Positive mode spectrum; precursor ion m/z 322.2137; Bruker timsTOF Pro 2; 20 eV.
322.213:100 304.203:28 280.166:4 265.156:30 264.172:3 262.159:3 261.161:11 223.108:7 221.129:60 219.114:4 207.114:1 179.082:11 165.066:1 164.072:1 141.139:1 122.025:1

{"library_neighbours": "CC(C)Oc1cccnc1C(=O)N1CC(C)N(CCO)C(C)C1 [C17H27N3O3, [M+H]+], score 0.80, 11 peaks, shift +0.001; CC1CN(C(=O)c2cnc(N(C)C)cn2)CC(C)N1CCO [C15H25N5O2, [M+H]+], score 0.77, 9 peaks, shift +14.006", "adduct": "[M+H]+", "neutral_mass": "321.2052", "candidate_formulas": "C17H27N3O3 (+3.7 ppm), C12H28ClN7O (+6.3 ppm), C11H28N7O2P (+6.9 ppm), C17H30ClF2N (+9.2 ppm); 16 CHNOPSFCl formulas within 10 ppm", "formula": "C17H27N3O3", "groups": "amide, alcohol, tertiary amine, pyridine, piperazine", "smiles": "CC1CN(C(=O)c2ccc(OC(C)C)cn2)CC(C)N1CCO"}
